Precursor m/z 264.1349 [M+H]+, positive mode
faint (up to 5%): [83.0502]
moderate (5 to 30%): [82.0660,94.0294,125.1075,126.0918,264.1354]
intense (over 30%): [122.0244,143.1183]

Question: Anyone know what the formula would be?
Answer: C13H17N3O3
Question: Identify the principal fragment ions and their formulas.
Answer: 143.1183 C7H15N2O+; 126.0918 C7H12NO+; 125.1075 C7H13N2+; 122.0244 C6H4NO2+; 94.0294 C5H4NO+; 82.0660 C5H8N+
Question: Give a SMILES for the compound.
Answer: NC(=O)CC1CCN(C(=O)c2ccc(O)nc2)CC1
Question: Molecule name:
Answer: 2-[1-(6-hydroxypyridine-3-carbonyl)piperidin-4-yl]acetamide
Question: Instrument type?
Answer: Bruker timsTOF Pro 2
Question: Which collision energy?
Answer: 20/40/60 eV combined
Question: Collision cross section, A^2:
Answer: 160.0
